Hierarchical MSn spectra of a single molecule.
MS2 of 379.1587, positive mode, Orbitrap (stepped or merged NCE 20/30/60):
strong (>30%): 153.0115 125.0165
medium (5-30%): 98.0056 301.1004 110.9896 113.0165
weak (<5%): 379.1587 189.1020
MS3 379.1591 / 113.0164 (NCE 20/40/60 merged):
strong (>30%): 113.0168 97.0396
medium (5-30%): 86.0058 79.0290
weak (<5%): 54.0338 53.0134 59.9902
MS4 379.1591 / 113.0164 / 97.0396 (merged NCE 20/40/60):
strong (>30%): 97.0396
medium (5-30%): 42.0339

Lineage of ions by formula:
C21H23N4OS+, minus C17H18N2O gives C4H5N2S+
Q: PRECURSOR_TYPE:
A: [M+H]+
Q: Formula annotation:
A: C21H22N4OS
Q: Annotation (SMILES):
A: N#Cc1c2c(c3c(c1NC(=O)CSc1ncccn1)CCCC3)CCCC2
